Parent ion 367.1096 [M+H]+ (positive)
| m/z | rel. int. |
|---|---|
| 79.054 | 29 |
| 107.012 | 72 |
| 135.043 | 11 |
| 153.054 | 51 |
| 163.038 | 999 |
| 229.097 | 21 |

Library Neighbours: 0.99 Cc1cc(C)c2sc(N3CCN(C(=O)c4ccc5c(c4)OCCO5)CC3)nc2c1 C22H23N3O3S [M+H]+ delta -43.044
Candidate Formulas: C11H18N4O10 (+0.1 ppm), C10H16F2N8O3S (-3.0 ppm), C20H18N2O3S (-4.1 ppm); 66 CHNOPSFCl formulas within 5 ppm
Formula: C20H18N2O3S
Fragments: 163.038 C9H7O3+, 107.012 C6H3O2+
Smiles: Cc1ccc(-c2csc(NC(=O)c3ccc4c(c3)OCCO4)n2)c(C)c1
Instrument: Orbitrap ID-X
Collision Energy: 60% (normalized)
